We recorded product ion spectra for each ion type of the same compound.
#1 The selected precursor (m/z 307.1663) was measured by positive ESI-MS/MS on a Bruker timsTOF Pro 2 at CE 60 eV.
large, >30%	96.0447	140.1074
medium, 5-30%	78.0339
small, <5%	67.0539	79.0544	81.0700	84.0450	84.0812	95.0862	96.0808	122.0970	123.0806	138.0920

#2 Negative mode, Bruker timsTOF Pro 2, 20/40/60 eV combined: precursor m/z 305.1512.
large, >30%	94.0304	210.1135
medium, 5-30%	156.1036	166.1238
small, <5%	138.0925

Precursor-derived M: 306.1590 from 307.1663 as [M+H]+, 306.1585 from 305.1512 as [M-H]-.
Formula: C16H22N2O4
Fragments: from the [M-H]- precursor, 210.1135 C11H16NO3-, 166.1238 C10H16NO-, 156.1036 C8H14NO2-, 138.0925 C8H12NO-, 94.0304 C5H4NO-
Smiles: O=C(O)CCC1CCCCN1C(=O)CCn1ccccc1=O
